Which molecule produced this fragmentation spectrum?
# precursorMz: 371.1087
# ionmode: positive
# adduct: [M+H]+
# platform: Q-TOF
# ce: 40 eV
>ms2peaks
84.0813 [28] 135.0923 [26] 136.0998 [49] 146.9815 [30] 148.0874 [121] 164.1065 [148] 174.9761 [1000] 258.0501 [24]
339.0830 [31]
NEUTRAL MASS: 370.1008
NEUTRAL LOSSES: CH4O (methanol) to 339.0830
DIAGNOSTIC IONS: 84.0813 = tetrahydropyridinium (piperidine type)
FORMULA: C16H17ClF2N4O2
GROUPS: amide; methoxy; benzene ring; piperidine; aryl fluoride; aryl chloride
SMILES: COCc1n[nH]c(C2CCCCN2C(=O)c2cc(F)c(F)cc2Cl)n1
